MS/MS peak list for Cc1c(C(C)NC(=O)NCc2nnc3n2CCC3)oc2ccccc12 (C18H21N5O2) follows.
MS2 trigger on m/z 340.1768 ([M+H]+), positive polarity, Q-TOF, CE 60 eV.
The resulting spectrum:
91.0547 (65, C7H7+), 110.0717 (42, C5H8N3+), 122.0717 (100, C6H8N3+), 131.0496 (42, C9H7O+), 131.0861 (24, C10H11+), 144.0575 (37), 159.0808 (53, C11H11O+), 165.0775 (41, C7H9N4O+)
